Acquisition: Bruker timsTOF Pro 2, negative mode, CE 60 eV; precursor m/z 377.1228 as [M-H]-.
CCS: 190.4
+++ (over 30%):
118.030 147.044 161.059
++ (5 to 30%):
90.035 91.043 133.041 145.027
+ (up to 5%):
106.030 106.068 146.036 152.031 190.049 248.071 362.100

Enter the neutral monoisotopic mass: 378.1304
Formula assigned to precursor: C18H16F3N4O2-
Give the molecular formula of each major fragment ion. 161.059 C8H8F3-; 147.044 C7H6F3-; 146.036 C7H4N3O-; 145.027 C7H4F3-; 133.041 C7H5N2O-
m/z 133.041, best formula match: C7H5N2O-
The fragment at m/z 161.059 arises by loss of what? C10H8N4O2
Deduce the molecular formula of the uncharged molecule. C18H17F3N4O2
double_bond_equivalents: 11
What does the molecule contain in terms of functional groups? amide, benzene ring, pyridine, pyrazole, trifluoromethyl
Report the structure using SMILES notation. Cc1cc(C(=O)NC(C)c2ccc(C(F)(F)F)cc2)c2c(=O)[nH]n(C)c2n1
